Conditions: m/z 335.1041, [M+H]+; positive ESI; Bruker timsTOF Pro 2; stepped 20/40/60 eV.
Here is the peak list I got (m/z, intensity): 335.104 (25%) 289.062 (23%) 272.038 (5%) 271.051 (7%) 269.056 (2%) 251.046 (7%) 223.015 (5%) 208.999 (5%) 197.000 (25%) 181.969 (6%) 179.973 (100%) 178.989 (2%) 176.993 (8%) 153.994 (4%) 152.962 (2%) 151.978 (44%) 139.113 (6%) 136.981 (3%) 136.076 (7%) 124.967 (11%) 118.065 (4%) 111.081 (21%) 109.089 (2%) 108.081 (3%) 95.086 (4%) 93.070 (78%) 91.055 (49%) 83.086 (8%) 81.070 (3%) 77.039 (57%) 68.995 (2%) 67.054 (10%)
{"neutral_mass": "334.0963", "precursor_ion": "C14H18F3N2O2S+", "fragments": "289.062 C12H12F3N2OS+, 197.000 C5H4F3N2OS+, 179.973 C5HF3NOS+, 151.978 C4HF3NS+, 111.081 C7H11O+, 93.070 C7H9+, 91.055 C7H7+, 77.039 C6H5+", "neutral_losses": "C2H6O (ethanol) to 289.062", "formula": "C14H17F3N2O2S", "rdbe": "6", "groups": "amide; thiazole; trifluoromethyl", "smiles": "s1cnc(C(=O)NC2CC(OCC)C23CCC3)c1C(F)(F)F"}
